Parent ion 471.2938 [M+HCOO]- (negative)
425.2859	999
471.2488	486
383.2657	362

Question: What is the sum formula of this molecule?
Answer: C20H38N6O4
Question: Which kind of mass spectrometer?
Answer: Orbitrap ID-X
Question: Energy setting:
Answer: NCE 30
